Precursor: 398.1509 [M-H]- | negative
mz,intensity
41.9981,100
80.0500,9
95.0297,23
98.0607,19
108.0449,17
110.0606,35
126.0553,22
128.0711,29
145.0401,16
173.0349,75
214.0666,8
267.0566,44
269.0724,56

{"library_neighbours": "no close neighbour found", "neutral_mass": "399.1594", "formula": "C21H22FN3O4", "fragments": "173.0349 C9H5N2O2-; 110.0606 C6H8NO-; 41.9981 CNO-", "smiles": "NC(=O)C1(CNC(=O)c2cccc(NC(=O)c3ccc(F)cc3)c2)CCOCC1", "instrument": "Orbitrap ID-X", "collision_energy": "60% (normalized)"}
